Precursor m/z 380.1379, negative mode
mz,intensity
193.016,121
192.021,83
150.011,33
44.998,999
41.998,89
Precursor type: [M+HCOO]-
What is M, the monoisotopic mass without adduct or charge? 335.1401
Formulas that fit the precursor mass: C14H26Cl2F3N (+0.8 ppm), C17H22ClN3O2 (-1.1 ppm), C9H24Cl2FN7O (-1.9 ppm), C15H26FNO2S2 (+2.4 ppm); 24 CHNOPSFCl formulas within 5 ppm
Based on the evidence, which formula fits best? C17H22ClN3O2
PRECURSOR_FORMULA: C18H23ClN3O4-
Which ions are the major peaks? 192.021 C10H7ClNO-, 41.998 CNO-
What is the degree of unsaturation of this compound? 8
Which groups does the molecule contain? lactam, urea, benzene ring, piperidine, aryl chloride
Deduced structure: CC1CCCN(C(=O)NC2CC(=O)N(c3ccc(Cl)cc3)C2)C1
Instrument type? Orbitrap ID-X
Energy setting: NCE 60%
